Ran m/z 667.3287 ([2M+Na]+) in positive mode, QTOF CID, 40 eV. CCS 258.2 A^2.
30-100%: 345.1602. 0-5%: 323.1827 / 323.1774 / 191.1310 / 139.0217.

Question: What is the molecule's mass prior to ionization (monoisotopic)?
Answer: 322.1693
Question: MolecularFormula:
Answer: C17H23FN2O3
